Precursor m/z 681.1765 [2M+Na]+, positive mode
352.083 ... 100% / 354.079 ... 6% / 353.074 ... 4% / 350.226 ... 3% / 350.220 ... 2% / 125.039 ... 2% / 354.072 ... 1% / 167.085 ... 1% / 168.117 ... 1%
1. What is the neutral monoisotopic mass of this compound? 329.0933
2. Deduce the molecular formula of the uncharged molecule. C14H19NO6S
3. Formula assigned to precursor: C28H38N2NaO12S2+
4. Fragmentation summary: 352.083 C14H19NNaO6S+
5. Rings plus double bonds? 6
6. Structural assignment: CN(CC1COCCO1)S(=O)(=O)c1ccc(CC(=O)O)cc1
7. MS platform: Bruker timsTOF Pro 2
8. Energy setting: 20/40/60 eV combined
9. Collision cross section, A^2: 248.9
